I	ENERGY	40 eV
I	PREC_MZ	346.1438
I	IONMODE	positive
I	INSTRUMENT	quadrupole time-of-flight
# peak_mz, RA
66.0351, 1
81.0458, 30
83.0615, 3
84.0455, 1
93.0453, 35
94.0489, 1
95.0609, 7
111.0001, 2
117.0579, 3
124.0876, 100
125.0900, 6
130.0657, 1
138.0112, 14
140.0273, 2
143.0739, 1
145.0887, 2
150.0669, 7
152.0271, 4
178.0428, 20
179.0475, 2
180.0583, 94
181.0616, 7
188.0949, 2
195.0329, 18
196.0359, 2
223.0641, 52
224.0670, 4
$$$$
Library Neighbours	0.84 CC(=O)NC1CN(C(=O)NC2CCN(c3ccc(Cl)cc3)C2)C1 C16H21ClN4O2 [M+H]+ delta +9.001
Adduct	[M+H]+
Candidate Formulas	C17H20ClN5O (+2.6 ppm), C16H25Cl2N3O (-2.7 ppm), C19H20FNO4 (-3.2 ppm); 64 CHNOPSFCl formulas within 10 ppm
Formula	C17H20ClN5O
Fragments	223.0641 C11H12ClN2O+; 180.0583 C10H11ClN+; 124.0876 C6H10N3+
Smiles	CN(Cc1cnccn1)C(=O)NC1CCN(c2ccc(Cl)cc2)C1
Name	3-[1-(4-chlorophenyl)pyrrolidin-3-yl]-1-methyl-1-[(pyrazin-2-yl)methyl]urea
